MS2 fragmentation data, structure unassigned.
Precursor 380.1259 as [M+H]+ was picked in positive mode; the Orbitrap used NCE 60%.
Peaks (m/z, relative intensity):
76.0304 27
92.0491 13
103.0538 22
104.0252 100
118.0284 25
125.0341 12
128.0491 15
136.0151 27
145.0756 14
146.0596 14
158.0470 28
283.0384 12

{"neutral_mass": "379.1202", "precursor_ion": "C17H22N3O5S+", "fragments": "146.0596 C9H8NO+, 118.0284 C7H4NO+, 92.0491 C6H6N+, 76.0304 C6H4+", "formula": "C17H21N3O5S", "rdbe": "9", "groups": "amide; aniline nitrogen; sulfonamide; benzene ring", "smiles": "O=S(=O)(Nc1cc(C)on1)c1cccc(C(=O)N2CCOCC(C)C2)c1"}
